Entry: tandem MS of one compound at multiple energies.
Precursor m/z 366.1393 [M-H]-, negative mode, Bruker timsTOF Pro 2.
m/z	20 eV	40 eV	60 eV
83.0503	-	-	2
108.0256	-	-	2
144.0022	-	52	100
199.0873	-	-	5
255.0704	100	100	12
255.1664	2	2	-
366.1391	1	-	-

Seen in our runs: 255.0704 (C12H13ClFN2O-) tops the low-energy scan, 144.0022 (C6H4ClFN-) tops the high-energy scan.
Q: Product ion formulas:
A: 255.0704 C12H13ClFN2O-, 144.0022 C6H4ClFN-
Q: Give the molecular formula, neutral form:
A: C18H23ClFN3O2
Q: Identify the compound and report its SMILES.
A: O=C(Nc1ccc(F)c(Cl)c1)C1CCCN(C(=O)NC2CCCC2)C1
